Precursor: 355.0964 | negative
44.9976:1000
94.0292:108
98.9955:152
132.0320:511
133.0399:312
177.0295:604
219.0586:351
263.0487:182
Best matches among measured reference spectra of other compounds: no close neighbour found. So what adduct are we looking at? [M+HCOO]-. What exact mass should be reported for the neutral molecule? 310.0987. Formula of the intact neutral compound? C14H18N2O4S. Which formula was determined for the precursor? C15H19N2O6S-. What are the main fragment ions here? 263.0487 C12H11N2O3S-; 94.0292 C5H4NO-; 44.9976 CHO2-. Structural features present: ester, amide, thioether, pyridine. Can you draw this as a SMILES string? CCOC(=O)CNC(=O)c1ccnc(OC2CCSC2)c1. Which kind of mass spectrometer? Orbitrap ID-X. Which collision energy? NCE 60.
